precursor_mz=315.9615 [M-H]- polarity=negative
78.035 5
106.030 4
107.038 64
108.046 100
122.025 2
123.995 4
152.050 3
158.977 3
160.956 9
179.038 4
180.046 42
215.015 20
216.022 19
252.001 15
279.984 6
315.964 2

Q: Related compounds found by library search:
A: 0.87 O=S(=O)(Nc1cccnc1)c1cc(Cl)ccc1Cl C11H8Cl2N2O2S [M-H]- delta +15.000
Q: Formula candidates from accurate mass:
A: C10H3Cl2F2N5O (+1.6 ppm), C12H9Cl2NO3S (+2.4 ppm), C8H5ClN5O5P (-9.2 ppm), C9H5Cl2N5O4 (-9.7 ppm); 63 CHNOPSFCl formulas within 10 ppm
Q: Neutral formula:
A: C12H9Cl2NO3S
Q: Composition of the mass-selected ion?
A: C12H8Cl2NO3S-
Q: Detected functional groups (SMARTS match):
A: phenol; aniline nitrogen; sulfonamide; benzene ring; aryl chloride
Q: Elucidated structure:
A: O=S(=O)(Nc1cccc(O)c1)c1cc(Cl)ccc1Cl
Q: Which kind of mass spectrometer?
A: Bruker timsTOF Pro 2
Q: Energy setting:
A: 40 eV
Q: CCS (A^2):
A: 162.3
